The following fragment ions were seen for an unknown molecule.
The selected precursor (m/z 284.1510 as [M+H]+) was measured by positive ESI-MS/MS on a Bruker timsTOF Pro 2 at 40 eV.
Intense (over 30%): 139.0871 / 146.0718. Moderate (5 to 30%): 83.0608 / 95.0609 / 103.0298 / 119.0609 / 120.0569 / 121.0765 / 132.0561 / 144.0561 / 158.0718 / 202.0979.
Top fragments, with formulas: 158.0718 C9H8N3+, 146.0718 C8H8N3+, 139.0871 C7H11N2O+, 132.0561 C7H6N3+, 121.0765 C7H9N2+, 119.0609 C7H7N2+, 103.0298 C6H3N2+, 95.0609 C5H7N2+
Neutral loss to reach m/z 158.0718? C6H10N2O
What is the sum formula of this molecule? C15H17N5O
What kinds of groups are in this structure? aniline nitrogen; nitrile; pyridine; morpholine; pyrazole
Structure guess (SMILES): c1(N2CCOC(Cn3cc(C)cn3)C2)cc(C#N)ccn1
